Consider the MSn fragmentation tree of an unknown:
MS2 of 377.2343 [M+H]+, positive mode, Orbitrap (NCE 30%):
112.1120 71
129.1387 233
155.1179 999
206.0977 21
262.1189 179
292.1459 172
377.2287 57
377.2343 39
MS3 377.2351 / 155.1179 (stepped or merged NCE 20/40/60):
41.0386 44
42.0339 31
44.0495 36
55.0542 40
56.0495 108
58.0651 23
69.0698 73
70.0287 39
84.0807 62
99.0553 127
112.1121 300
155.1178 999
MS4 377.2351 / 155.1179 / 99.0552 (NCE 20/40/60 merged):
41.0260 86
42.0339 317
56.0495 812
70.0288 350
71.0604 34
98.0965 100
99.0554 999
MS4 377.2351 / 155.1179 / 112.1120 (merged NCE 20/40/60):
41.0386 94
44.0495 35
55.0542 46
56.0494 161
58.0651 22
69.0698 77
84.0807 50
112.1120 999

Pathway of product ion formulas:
C20H30FN4O2+, minus C12H15FN2O gives C8H15N2O+, minus C4H8 gives C4H7N2O+
C20H30FN4O2+, minus C12H15FN2O gives C8H15N2O+, minus CHNO gives C7H14N+
Formula	C20H29FN4O2
Smiles	O=C(NCCN1CCCCC1)NC1CCN(C(=O)c2ccccc2F)CC1
